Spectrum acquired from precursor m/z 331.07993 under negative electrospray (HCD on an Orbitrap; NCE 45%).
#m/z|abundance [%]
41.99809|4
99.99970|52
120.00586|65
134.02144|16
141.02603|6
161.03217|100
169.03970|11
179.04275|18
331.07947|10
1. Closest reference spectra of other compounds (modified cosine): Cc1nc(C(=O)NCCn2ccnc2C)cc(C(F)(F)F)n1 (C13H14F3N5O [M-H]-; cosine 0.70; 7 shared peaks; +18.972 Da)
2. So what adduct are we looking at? [M-H]-
3. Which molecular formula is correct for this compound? C16H11F3N4O
4. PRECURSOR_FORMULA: C16H10F3N4O-
5. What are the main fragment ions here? 169.03970 C10H5N2O-, 161.03217 C6H4F3N2-, 141.02603 C6H3F2N2-
6. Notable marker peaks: 41.99809 = cyanate
7. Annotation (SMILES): c1ccc(NC(=O)c2cc(C(F)(F)F)nc(C)n2)c2cccnc12
